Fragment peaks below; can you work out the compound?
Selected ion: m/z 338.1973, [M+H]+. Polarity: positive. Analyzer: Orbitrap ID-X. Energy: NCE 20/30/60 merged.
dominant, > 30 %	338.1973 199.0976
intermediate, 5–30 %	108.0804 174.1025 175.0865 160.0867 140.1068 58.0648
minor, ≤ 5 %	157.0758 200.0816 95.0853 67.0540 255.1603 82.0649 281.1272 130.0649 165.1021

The [M+H]+ assignment implies a neutral mass of 338.1973 - 1.0073 = 337.1900 Da.
Within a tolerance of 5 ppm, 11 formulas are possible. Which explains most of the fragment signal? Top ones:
C15H28FNO6 -0.1 ppm, 50%
C19H23N5O -0.7 ppm, 100%
C11H25ClFN9 -1.6 ppm, 35%
C16H24FN5O2 -4.1 ppm, 61%
On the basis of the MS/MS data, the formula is C19H23N5O (-0.7 ppm; 11 rings and double bonds).
The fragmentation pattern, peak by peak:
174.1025 C10H12N3+, loss of C9H12N2O
160.0867 C9H10N3+, loss of C10H14N2O
157.0758 C10H9N2+, loss of C9H15N3O
Observed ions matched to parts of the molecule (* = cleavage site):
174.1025 *Nc1nc(C)c2cccc(C)c2n1
157.0758 *c1nc(C)c2cccc(C)c2n1
These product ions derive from Cc1nc(Nc2nc(=O)cc(CCC(C)C)[nH]2)nc2c(C)cccc12, molecular formula C19H23N5O.
